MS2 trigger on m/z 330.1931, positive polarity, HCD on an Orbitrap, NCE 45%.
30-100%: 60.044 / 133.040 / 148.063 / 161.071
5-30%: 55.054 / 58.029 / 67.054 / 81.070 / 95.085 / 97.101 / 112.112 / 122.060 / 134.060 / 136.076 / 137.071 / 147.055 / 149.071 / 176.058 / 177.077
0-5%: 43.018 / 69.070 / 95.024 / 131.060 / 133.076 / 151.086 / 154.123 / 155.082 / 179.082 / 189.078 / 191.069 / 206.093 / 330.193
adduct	[M+H]+
neutral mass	329.1852
candidate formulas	C11H29Cl2N7 (-1.0 ppm), C17H23N5O2 (+2.0 ppm), C13H28FNO7 (+2.6 ppm), C12H24ClN9 (+4.6 ppm); 13 CHNOPSFCl formulas within 5 ppm
formula	C17H23N5O2
smiles	COc1ccc(-c2cn(CC(=O)NC3CCCCCC3)nn2)cn1
